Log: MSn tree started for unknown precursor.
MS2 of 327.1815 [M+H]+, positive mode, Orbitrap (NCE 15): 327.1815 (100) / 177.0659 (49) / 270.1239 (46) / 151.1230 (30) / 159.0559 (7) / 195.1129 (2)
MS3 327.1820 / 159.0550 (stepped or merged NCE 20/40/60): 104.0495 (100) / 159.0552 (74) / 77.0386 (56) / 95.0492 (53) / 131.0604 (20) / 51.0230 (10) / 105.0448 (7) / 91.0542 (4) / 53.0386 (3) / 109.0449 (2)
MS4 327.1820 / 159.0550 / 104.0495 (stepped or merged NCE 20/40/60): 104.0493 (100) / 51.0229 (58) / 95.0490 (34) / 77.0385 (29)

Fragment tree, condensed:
C18H23N4O2+, minus C9H16N2O gives C9H7N2O+, minus C2HNO gives C7H6N+
- Predicted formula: C18H22N4O2
- SMILES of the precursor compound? Cc1cc(C(=O)N2CCCC(C(=O)NC3CC3)C2)c2[nH]ncc2c1
